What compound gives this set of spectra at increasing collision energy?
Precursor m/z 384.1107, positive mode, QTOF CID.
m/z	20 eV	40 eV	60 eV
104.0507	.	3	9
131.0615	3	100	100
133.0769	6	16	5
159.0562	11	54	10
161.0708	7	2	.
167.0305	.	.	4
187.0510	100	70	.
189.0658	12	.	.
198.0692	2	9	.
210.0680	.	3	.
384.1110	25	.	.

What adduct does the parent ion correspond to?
[M+H]+
Anyone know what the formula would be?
C20H18ClN3O3
Molecular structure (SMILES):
O=C(Cn1c(=O)cnc2ccccc21)N1CCOC(c2ccc(Cl)cc2)C1
Known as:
1-{2-[(2S)-2-(4-chlorophenyl)morpholin-4-yl]-2-oxoethyl}-1,2-dihydroquinoxalin-2-one
